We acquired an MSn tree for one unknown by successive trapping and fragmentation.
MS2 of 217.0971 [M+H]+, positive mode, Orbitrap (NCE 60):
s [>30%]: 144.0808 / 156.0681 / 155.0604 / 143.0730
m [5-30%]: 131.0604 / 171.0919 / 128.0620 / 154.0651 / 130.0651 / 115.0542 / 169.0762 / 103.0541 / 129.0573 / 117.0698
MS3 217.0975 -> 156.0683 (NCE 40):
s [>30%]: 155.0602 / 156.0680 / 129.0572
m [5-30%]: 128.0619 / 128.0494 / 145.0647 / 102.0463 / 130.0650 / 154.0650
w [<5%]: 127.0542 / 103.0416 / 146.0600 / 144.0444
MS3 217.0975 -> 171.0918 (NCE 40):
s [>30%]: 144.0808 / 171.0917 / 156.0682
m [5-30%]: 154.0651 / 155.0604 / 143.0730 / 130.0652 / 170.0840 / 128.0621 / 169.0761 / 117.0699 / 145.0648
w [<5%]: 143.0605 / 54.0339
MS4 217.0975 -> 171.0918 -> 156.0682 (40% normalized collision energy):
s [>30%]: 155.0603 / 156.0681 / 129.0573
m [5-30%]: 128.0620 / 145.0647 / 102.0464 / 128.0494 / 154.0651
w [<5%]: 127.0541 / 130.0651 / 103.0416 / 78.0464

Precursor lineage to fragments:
C12H13N2O2+ -(C2H5O2)-> C10H8N2+
C12H13N2O2+ -(CH2O2)-> C11H11N2+ -(CH3)-> C10H8N2+
Deduce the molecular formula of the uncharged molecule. C12H12N2O2
Connectivity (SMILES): Cn1nc(C2CC2C(=O)O)c2ccccc21
